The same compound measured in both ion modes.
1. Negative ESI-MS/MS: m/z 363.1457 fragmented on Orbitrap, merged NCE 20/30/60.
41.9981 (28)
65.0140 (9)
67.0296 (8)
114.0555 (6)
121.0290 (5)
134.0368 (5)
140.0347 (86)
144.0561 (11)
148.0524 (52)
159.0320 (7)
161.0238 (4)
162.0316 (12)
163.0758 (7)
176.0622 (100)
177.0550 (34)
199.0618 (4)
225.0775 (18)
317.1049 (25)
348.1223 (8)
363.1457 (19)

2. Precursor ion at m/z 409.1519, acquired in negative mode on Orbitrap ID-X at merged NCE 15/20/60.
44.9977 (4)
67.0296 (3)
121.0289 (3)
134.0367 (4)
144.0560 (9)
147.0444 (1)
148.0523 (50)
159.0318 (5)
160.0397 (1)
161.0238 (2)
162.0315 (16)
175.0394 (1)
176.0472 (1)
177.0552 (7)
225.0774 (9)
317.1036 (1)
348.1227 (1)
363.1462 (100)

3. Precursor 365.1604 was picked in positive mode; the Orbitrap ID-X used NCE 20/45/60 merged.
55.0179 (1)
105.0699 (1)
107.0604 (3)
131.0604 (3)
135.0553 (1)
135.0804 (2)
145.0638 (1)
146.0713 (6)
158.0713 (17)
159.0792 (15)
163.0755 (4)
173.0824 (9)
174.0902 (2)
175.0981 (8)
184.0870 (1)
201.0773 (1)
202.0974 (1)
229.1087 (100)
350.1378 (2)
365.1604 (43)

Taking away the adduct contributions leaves 364.1530 from 363.1457 as [M-H]-, 364.1537 from 409.1519 as [M+HCOO]-, 364.1531 from 365.1604 as [M+H]+.
Q: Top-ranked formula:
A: C20H20N4O3
Q: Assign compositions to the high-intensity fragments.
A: from the [M+H]+ precursor, 229.1087 C12H13N4O+; 175.0981 C9H11N4+; 173.0824 C9H9N4+; 159.0792 C9H9N3+; 158.0713 C9H8N3+
Q: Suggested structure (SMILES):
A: COc1ccc2c(c1)CC(C(=O)NCc1ccnc(-n3ccnc3)c1)CO2
